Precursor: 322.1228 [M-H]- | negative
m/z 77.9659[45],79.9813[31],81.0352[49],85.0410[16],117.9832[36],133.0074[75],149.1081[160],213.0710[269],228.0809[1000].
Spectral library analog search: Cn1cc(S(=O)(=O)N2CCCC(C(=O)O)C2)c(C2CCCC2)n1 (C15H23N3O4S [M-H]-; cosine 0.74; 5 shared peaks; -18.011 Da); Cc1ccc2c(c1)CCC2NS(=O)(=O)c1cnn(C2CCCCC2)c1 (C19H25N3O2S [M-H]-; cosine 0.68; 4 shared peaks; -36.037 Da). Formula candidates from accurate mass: C15H21N3O3S (-0.9 ppm), C10H16F3N7O2 (-5.2 ppm), C15H18FN3O4 (+6.0 ppm), C12H20ClF2N5O (-7.3 ppm); 43 CHNOPSFCl formulas within 10 ppm. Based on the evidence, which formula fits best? C15H21N3O3S. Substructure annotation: sulfonamide; furan; pyrazole. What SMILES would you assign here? Cn1cc(S(=O)(=O)NCCc2ccco2)c(C2CCCC2)n1. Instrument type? Bruker timsTOF Pro 2. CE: 40 eV. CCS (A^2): 180.4.
